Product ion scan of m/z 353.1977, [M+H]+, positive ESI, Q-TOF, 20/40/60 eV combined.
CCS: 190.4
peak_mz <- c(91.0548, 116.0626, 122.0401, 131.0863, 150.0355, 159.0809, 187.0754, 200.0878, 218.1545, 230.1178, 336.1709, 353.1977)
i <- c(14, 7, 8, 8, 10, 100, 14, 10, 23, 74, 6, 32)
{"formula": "C20H24N4O2", "groups": "amide; secondary amine; benzene ring; piperazine; furan; pyrazole", "smiles": "Cc1ccc2c(CC(=O)N3CCNCC3c3cnn(C)c3)coc2c1C"}
